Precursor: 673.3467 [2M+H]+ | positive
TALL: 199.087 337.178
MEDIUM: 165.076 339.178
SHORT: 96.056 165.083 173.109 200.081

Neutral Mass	336.1699
Formula	C18H20N6O
Precursor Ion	C36H41N12O2+
Groups	amide; benzene ring; pyrazole
Smiles	Cc1nn(-c2ccccc2)c(C)c1C(=O)N1CCn2c(C)nnc2C1
Instrument	Bruker timsTOF Pro 2
Collision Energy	60 eV
Ccs	257.2
